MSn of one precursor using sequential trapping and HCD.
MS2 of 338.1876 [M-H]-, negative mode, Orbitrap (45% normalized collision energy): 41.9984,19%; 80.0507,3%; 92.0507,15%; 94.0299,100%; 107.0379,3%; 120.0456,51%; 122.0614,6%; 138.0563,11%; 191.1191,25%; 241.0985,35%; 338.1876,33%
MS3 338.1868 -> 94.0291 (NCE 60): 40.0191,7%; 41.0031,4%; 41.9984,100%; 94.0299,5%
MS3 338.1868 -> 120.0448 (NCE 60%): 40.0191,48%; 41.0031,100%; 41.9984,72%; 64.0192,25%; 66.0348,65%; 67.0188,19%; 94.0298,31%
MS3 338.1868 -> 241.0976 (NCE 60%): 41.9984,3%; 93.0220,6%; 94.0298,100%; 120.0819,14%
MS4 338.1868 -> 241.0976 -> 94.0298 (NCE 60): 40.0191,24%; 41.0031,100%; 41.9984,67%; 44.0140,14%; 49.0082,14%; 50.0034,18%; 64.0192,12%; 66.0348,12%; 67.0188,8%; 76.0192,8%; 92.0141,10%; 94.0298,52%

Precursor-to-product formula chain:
C20H24N3O2- -(C15H20N2O)-> C5H4NO-
C20H24N3O2- -(C13H18N2O)-> C7H6NO-
C20H24N3O2- -(C6H11N)-> C14H13N2O2- -(C9H9NO)-> C5H4NO-
1. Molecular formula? C20H25N3O2
2. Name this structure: N-(4-ETHYLPHENYL)-6-OXO-1-[2-(PYRROLIDIN-1-YL)ETHYL]-1,6-DIHYDROPYRIDINE-3-CARBOXAMIDE
3. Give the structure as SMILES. C(C)c1ccc(NC(=O)c2ccc(=O)n(CCN3CCCC3)c2)cc1
